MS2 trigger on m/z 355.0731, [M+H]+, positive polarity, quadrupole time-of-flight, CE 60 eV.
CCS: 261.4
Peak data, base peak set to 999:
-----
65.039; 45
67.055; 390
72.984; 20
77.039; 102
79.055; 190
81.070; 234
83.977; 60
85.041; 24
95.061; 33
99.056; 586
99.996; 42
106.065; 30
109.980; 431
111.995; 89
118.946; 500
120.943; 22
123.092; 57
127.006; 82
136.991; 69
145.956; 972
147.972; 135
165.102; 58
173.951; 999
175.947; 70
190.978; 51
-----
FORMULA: C15H16Cl2N4O2
SMILES: Cc1nnc(CC2CCC(NC(=O)c3c(Cl)cncc3Cl)C2)o1
